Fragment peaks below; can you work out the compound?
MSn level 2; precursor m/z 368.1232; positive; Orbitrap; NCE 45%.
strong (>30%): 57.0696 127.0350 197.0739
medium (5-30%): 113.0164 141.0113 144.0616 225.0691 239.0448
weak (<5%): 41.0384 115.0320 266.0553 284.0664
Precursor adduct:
[M+H]+
Formula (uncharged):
C17H19F2N3O2S
Predicted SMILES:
Fc1cccc(F)c1CNC(=O)Cc1csc(NC(=O)C(C)(C)C)n1
